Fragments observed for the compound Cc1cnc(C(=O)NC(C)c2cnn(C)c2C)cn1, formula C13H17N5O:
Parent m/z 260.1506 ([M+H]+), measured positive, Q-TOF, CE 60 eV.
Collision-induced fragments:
77.0389 : 10
80.0500 : 56 C5H6N+
81.0586 : 20
82.0660 : 19
93.0454 : 99 C5H5N2+
94.0660 : 6 C6H8N+
95.0612 : 14 C5H7N2+
96.0818 : 6
97.0769 : 37 C5H9N2+
107.0608 : 41 C6H7N2+
108.0689 : 37 C6H8N2+
123.0922 : 100 C7H11N2+
